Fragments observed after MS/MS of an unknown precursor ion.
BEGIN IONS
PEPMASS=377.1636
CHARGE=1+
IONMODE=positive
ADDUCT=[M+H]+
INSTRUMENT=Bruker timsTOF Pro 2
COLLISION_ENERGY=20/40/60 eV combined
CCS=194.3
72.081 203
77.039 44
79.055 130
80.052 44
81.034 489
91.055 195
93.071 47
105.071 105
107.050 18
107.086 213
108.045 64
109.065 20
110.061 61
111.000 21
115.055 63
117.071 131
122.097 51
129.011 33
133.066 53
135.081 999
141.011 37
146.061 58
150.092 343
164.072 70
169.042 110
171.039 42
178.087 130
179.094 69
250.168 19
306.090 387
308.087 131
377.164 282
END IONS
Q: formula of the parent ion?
C20H26ClN2O3+
Major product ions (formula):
306.090 C16H17ClNO3+, 178.087 C10H12NO2+, 150.092 C9H12NO+, 135.081 C9H11O+, 117.071 C9H9+, 107.086 C8H11+, 81.034 C5H5O+, 72.081 C4H10N+
What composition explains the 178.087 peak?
C10H12NO2+
Precursor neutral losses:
C4H9N (pyrrolidine) to 306.090
Q: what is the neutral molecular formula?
C20H25ClN2O3
rdbe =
9
Functional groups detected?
amide; tertiary amine; benzene ring; pyrrolidine; furan; aryl chloride
Compound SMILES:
CC(C)(Oc1ccc(Cl)cc1)C(=O)NCC(c1ccco1)N1CCCC1
What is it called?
2-(4-chlorophenoxy)-N-[2-(furan-2-yl)-2-(pyrrolidin-1-yl)ethyl]-2-methylpropanamide
